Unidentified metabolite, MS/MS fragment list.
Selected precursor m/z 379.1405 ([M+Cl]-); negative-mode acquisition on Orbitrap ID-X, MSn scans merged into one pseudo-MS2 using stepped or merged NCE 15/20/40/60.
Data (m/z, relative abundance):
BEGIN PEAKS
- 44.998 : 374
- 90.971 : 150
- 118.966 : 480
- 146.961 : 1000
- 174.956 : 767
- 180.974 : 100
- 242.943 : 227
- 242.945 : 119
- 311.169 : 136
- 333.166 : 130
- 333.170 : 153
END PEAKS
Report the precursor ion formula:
C15H20ClN8O2-
From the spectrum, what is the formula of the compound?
C15H20N8O2
Anyone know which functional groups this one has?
amide, tertiary amine, pyridine, piperazine
Structure, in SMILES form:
C(=O)(CN(C)C)N1CCN(C(=O)c2ccc(-n3cnnn3)cn2)CC1
